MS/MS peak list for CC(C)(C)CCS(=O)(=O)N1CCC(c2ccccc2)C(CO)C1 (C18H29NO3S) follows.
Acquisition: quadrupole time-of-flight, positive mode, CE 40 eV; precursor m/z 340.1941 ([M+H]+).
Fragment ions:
tall (> 30 %): 70.0659 [C4H8N+]; 91.0547 [C7H7+]; 105.0705 [C8H9+]; 117.0700 [C9H9+]; 118.0776 [C9H10+]; 129.0701 [C10H9+]; 131.0859 [C10H11+]; 145.0994 [C11H13+]; 158.0976 [C11H12N+]; 173.1205 [C12H15N+]; 174.1281 [C12H16N+]; 192.1061 [C8H18NO2S+]
medium (5–30 %): 85.1015 [C6H13+]; 160.1129 [C11H14N+]; 172.1125 [C12H14N+]
